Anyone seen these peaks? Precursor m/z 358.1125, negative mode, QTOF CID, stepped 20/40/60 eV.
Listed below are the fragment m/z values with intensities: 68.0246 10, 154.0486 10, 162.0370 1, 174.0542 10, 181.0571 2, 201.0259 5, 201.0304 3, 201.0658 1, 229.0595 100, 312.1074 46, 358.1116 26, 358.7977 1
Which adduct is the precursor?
[M+HCOO]-
Identify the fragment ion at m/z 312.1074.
C13H13F3N5O-
What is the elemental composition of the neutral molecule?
C13H14F3N5O
Rings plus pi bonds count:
8
Groups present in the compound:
alcohol, aniline nitrogen, pyridine, pyrrolidine, trifluoromethyl
What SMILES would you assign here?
c1cc(N2CCC(O)(Cn3ccnn3)C2)ncc1C(F)(F)F
